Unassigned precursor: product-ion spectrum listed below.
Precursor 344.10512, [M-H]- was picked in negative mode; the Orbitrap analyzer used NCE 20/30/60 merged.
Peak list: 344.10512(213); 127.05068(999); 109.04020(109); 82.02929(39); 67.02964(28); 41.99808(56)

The [M-H]- assignment implies a neutral mass of 344.10512 + 1.0073 = 345.1124 Da.
Note: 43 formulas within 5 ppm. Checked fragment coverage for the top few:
C17H16FN3O4 -0.3 ppm, 100%
C20H15N3O3 +3.1 ppm, 100%
C12H16F5N3O3 +3.5 ppm, 100%
C14H17F2N3O5 -3.6 ppm, 100%
C10H13F2N9O3 +4.2 ppm, 100%
Both C17H16FN3O4 and C20H15N3O3 annotate the same product ions, yet the formula is C17H16FN3O4 (-0.3 ppm, RDBE 11).
Breaking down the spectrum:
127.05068 C5H7N2O2-, loss of C12H8FNO2
109.04020 C5H5N2O-, loss of C12H10FNO3
82.02929 C4H4NO-, loss of C13H11FN2O3
41.99808 CNO-, loss of C16H15FN2O3; cyanate
The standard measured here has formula C17H16FN3O4 and structure O=C1CCC(NC(=O)CCc2ncc(-c3ccc(F)cc3)o2)C(=O)N1.
